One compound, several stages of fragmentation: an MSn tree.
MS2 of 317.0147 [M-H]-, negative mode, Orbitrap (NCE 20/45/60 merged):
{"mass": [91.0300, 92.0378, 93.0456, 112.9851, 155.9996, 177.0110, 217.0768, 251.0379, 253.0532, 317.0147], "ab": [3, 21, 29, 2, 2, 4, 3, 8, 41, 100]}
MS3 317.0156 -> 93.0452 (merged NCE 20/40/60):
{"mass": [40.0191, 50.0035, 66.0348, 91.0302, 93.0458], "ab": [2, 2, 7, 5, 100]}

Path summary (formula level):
C15H10ClN2O2S- -(C10H5ClO2S)-> C5H5N2-
1. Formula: C15H11ClN2O2S
2. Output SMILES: c1(S(=O)(=O)Nc2cccnc2)ccc(Cl)c2ccccc12
